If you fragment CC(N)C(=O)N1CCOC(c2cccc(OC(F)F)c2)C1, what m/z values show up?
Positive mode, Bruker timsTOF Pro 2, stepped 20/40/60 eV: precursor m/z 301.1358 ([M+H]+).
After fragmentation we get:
intense (>30%): 230.0989 [C11H14F2NO2+] / 301.1354 [C14H19F2N2O3+]. moderate (5-30%): 91.0546 [C7H7+] / 118.0645 / 190.0858 [C11H12NO2+] / 258.0943 [C12H14F2NO3+] / 261.1204.
